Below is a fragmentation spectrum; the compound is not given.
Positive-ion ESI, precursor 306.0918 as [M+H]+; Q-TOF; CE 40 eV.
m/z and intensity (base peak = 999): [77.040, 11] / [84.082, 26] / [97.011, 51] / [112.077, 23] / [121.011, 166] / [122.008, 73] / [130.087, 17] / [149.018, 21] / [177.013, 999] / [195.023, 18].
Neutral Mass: 305.0834
Precursor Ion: C14H16N3O3S+
Fragments: 177.013 C8H5N2OS+
Formula: C14H15N3O3S
Rdbe: 9
Smiles: O=C(O)C1CCCN(C(=O)c2cc(-c3cccs3)[nH]n2)C1
